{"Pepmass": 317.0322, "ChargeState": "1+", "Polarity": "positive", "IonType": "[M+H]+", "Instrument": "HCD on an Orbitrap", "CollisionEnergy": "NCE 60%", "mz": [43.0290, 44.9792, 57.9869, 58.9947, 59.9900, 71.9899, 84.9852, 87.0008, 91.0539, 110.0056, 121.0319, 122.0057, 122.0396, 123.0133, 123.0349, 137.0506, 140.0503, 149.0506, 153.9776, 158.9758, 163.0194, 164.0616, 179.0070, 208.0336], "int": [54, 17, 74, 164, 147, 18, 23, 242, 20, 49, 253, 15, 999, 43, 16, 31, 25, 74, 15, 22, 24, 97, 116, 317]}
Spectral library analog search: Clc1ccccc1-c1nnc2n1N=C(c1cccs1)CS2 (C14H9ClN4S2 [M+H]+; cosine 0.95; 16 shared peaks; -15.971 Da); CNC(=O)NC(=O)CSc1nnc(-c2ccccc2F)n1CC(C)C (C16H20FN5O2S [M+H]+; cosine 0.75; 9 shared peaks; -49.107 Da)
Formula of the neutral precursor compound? C14H9FN4S2
Main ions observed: 208.0336 C9H7FN3S+, 179.0070 C8H4FN2S+, 164.0616 C8H7FN3+
Q: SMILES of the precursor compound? Fc1ccc(-c2nnc3n2N=C(c2cccs2)CS3)cc1
